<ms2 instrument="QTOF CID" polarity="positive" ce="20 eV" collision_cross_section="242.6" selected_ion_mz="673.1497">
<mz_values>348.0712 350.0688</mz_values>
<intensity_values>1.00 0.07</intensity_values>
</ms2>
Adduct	[2M+Na]+
Formula	C15H19NO3S2
